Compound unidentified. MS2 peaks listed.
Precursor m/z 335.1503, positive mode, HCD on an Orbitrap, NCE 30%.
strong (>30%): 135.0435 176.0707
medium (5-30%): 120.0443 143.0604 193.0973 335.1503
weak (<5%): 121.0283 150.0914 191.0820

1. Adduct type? [M+H]+
2. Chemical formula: C19H18N4O2
3. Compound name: N-(4-{[2-(1H-indol-3-ylmethylene)hydrazino]carbonyl}phenyl)propanamide
4. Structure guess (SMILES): N(=Cc1c[nH]c2ccccc12)NC(=O)c1ccc(NC(=O)CC)cc1
